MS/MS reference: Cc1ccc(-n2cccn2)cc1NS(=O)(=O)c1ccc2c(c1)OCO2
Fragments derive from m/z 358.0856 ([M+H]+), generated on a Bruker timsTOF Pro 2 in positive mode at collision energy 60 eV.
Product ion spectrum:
104.050 307 C7H6N+
105.058 227 C7H7N+
118.066 92
130.066 72
145.077 999 C9H9N2+
155.061 57 C10H7N2+
157.067 142
172.088 407 C10H10N3+
CCS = 183.8
